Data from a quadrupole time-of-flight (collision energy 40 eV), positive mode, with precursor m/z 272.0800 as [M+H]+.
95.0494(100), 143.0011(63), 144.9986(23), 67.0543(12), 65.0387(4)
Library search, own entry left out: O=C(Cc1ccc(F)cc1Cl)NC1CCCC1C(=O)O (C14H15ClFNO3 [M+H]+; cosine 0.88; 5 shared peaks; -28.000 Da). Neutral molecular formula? C11H14ClN3O3. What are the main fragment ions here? 143.0011 C5H4ClN2O+, 95.0494 C6H7O+, 67.0543 C5H7+. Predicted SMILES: Cn1cc(Cl)c(C(=O)NC2CCCC2C(=O)O)n1.
